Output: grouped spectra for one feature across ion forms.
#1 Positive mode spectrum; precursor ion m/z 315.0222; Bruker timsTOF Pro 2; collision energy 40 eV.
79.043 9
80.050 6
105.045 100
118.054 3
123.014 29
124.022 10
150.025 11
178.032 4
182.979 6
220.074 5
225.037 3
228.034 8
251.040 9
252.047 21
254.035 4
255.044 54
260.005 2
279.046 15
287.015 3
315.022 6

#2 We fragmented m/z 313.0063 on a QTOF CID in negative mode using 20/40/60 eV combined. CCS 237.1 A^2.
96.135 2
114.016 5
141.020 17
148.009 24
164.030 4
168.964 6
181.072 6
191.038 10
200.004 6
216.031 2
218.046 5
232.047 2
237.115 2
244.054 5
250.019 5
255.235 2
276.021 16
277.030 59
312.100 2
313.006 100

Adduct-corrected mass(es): 314.0149 from 315.0222 as [M+H]+, 314.0136 from 313.0063 as [M-H]-.
{"formula": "C13H7ClN6S", "fragments": "from the [M-H]- precursor, 277.030 C13H5N6S-, 250.019 C12H4N5S-, 200.004 C8H2N5S-, 168.964 C6H2ClN2S-", "smiles": "c1(Sc2nnc(-c3ccncc3)[nH]2)ncc(C#N)cc1Cl"}
